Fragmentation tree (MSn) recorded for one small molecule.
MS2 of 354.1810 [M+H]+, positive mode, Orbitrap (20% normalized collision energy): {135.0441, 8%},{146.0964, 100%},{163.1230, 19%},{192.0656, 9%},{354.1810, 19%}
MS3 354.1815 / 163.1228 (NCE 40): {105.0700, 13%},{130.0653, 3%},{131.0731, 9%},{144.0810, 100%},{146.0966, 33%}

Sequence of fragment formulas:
C20H24N3O3+, minus C10H9NO3 gives C10H15N2+
1. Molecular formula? C20H23N3O3
2. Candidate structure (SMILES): COc1ccccc1C(=O)NCC(=O)NC1CN(C)Cc2ccccc21
